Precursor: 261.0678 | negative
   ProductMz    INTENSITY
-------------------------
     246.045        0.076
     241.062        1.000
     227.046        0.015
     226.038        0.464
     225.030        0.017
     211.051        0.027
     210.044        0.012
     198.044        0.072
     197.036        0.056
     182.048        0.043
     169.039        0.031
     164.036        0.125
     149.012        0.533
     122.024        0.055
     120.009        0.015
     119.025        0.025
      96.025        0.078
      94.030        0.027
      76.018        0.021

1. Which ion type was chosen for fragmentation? [M-H]-
2. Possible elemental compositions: C13H11FN2O3 (-1.1 ppm), C10H12F2N2O4 (-5.5 ppm), C6H16FN2O6P (+7.9 ppm), C11H10F4N2O (+8.2 ppm); 31 CHNOPSFCl formulas within 10 ppm
3. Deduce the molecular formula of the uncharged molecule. C13H11FN2O3
4. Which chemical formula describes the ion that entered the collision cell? C13H10FN2O3-
5. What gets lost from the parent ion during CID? FH (hydrogen fluoride) to 241.062
6. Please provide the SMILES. COc1ccc(O)c(NC(=O)c2ccncc2F)c1
7. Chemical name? 3-fluoro-N-(2-hydroxy-5-methoxyphenyl)pyridine-4-carboxamide
8. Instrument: Bruker timsTOF Pro 2
9. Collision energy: 20/40/60 eV combined
10. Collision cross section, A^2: 222.1
